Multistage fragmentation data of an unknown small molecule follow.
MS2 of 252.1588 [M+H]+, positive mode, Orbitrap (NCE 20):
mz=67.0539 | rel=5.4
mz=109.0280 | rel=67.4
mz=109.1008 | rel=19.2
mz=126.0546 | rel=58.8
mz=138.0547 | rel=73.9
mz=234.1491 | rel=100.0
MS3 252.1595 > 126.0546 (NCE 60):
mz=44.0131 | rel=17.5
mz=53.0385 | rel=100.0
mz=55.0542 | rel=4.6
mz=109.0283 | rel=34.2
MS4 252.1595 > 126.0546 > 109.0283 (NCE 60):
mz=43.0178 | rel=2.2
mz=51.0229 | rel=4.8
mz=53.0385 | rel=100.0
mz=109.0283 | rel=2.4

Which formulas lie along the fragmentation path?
C14H22NO3+ -(C8H14O)-> C6H8NO2+ -(H3N)-> C6H5O2+
- Formula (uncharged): C14H21NO3
- Top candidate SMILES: O=C(NCC1(O)CCCCCC1)c1ccc(C)o1
